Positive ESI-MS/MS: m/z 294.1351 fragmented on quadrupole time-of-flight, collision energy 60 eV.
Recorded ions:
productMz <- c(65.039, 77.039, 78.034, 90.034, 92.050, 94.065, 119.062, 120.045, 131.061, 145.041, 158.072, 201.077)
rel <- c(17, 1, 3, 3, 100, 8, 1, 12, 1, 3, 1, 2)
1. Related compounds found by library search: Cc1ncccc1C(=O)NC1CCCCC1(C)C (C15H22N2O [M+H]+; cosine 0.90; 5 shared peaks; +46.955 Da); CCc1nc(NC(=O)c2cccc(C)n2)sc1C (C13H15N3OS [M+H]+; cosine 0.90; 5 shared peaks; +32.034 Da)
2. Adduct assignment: [M+H]+
3. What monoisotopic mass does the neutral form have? 293.1277
4. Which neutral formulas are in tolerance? C16H15N5O (+0.6 ppm), C16H23NS2 (+2.2 ppm), C8H19F4N5S (-6.5 ppm), C16H20FNOS (+9.8 ppm); 23 CHNOPSFCl formulas within 10 ppm
5. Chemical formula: C16H15N5O
6. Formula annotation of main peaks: 120.045 C7H6NO+; 94.065 C6H8N+; 92.050 C6H6N+
7. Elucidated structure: Cc1ccc(C(=O)Nc2cccc(-c3ncn(C)n3)c2)cn1
8. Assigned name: 6-methyl-N-[3-(1-methyl-1H-1,2,4-triazol-3-yl)phenyl]pyridine-3-carboxamide
